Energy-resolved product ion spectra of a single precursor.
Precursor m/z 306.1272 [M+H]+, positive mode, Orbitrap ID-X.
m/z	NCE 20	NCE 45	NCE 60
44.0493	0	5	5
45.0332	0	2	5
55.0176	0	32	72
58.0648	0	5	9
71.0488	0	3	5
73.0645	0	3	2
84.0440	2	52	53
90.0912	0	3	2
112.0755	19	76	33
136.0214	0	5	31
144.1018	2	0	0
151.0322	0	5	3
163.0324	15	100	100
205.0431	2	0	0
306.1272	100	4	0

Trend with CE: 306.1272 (C15H20N3O2S+) dominant early, 163.0324 (C8H7N2S+) dominant late.
Question: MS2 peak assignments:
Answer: 163.0324 C8H7N2S+; 136.0214 C7H6NS+; 112.0755 C6H10NO+; 84.0440 C4H6NO+; 55.0176 C3H3O+
Question: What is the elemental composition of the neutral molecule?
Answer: C15H19N3O2S
Question: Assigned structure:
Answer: COCCCNC(=O)C1CN(c2nc3ccccc3s2)C1
